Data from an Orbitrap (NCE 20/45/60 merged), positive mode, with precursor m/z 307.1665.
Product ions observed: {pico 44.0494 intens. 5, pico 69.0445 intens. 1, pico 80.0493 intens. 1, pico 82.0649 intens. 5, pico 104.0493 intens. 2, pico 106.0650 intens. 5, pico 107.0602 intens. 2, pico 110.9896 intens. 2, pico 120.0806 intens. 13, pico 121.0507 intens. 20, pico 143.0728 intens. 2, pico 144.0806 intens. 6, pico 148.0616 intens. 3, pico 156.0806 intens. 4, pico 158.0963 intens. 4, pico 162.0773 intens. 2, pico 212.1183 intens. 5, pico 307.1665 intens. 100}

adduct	[M+H]+
formula	C17H18N6
smiles	c1ccc(N2CC3CN(c4ccc5nncn5n4)CC3C2)cc1
